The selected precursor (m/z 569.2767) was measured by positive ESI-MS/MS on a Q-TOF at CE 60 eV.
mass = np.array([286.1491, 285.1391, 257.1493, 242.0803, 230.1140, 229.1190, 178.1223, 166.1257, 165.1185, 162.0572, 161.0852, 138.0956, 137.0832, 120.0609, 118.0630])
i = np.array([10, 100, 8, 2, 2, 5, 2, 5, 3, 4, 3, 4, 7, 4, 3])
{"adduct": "[2M+H]+", "formula": "C14H18F2N2O2", "fragments": "120.0609 C5H8F2N+", "smiles": "CC(C)c1cc(C(=O)N(CC(F)F)C2CC2)cc(O)n1"}
